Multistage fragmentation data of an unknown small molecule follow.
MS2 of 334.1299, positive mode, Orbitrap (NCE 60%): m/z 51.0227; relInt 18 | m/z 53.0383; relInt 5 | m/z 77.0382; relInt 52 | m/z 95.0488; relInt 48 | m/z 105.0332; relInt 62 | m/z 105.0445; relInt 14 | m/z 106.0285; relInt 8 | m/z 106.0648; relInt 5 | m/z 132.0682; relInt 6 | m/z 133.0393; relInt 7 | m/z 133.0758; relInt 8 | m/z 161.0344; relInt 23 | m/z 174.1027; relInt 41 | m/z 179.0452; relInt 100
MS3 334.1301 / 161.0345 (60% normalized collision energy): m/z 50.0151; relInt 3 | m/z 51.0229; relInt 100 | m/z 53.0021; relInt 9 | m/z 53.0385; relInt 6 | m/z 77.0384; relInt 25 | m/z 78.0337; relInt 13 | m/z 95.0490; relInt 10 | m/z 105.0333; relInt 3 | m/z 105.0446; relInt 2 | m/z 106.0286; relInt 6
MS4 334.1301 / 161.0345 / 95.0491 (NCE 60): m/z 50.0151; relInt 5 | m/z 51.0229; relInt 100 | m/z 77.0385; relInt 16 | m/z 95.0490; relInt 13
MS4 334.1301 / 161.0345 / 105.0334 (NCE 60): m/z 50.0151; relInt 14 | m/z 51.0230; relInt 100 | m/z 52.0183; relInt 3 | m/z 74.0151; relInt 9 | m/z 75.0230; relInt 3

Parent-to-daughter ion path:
C18H16N5O2+, minus C10H11N3 gives C8H5N2O2+, minus CN2O gives C7H5O+
How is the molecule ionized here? [M+H]+
Neutral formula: C18H15N5O2
Any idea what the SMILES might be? Cc1ccn(-c2cccc(NC(=O)c3cc(-c4ccoc4)n[nH]3)c2)n1
